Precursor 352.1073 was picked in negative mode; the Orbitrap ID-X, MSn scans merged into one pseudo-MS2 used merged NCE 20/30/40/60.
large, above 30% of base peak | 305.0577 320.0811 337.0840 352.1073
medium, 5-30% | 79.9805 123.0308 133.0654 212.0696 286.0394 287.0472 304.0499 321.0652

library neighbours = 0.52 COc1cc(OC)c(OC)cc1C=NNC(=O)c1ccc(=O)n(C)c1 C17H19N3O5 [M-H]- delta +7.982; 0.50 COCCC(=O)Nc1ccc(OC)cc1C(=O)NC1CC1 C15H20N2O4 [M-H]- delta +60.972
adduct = [M-H]-
formula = C14H19N5O4S
precursor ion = C14H18N5O4S-
fragments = 337.0840 C13H15N5O4S-, 321.0652 C13H13N4O4S-, 320.0811 C13H14N5O3S-, 305.0577 C14H13N2O4S-, 304.0499 C12H10N5O3S-
smiles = COc1cc(C(C)C)c(Oc2cnc(N)nc2N)cc1S(N)(=O)=O
name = Gefapixant
